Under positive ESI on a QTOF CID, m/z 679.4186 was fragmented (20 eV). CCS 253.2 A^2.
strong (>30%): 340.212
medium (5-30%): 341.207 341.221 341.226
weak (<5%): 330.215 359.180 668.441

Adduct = [2M+H]+
Formula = C19H25N5O
Precursor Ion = C38H51N10O2+
